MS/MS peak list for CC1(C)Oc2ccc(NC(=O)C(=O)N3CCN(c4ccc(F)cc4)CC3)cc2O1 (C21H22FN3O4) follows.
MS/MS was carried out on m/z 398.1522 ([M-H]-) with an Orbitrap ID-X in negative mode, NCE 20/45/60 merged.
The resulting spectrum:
124.0562 25 C7H7FN-
132.0085 33 C7H2NO2-
133.0139 12
150.0190 37 C7H4NO3-
179.0979 15 C10H12FN2-
398.1519 100 C21H21FN3O4-
